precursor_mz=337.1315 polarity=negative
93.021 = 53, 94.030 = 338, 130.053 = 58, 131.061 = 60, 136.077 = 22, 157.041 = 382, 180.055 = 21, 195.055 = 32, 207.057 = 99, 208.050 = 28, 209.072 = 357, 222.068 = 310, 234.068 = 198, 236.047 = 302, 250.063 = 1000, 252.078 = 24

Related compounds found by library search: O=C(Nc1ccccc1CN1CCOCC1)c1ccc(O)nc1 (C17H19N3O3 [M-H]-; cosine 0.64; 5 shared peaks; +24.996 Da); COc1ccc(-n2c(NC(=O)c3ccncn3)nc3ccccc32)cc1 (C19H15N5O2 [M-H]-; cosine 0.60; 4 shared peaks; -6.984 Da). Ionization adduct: [M-H]-. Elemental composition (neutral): C18H18N4O3. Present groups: amide, benzene ring, pyridine. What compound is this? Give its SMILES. Cc1cc(-c2nnco2)ccc1NC(=O)c1ccc(OC(C)C)nc1. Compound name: N-[2-methyl-4-(1,3,4-oxadiazol-2-yl)phenyl]-6-(propan-2-yloxy)pyridine-3-carboxamide. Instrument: Bruker timsTOF Pro 2. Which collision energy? 60 eV. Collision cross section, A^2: 189.9.
